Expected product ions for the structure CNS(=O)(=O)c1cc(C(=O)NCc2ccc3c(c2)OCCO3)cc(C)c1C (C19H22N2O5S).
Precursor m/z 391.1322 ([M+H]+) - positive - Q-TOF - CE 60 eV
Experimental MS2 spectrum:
m/z 226.0529,12% C10H12NO3S+ / 195.0123,5% C9H7O3S+ / 166.0084,5% C8H6O2S+ / 149.0601,100% C9H9O2+ / 131.0511,7% / 131.0476,4% C9H7O+ / 123.0454,53% C7H7O2+ / 121.0669,9% / 121.0634,4% C8H9O+ / 120.0587,5% / 109.0661,5% C7H9O+ / 105.0354,6% / 93.0706,11% C7H9+ / 77.0403,16%
CCS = 219.0
